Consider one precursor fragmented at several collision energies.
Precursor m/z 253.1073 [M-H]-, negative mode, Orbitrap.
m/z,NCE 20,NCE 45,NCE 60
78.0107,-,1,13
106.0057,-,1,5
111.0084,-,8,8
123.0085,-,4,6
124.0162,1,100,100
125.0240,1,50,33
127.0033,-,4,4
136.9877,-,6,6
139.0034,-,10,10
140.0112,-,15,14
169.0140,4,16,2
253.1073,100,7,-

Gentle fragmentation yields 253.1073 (C13H17O5-) as the main ion, while stronger fragmentation makes 124.0162 (C6H4O3-) the main ion.
What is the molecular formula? C13H18O5. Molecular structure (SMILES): CCCCCCOC(=O)c1cc(O)c(O)c(O)c1. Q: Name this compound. Hexyl gallate.
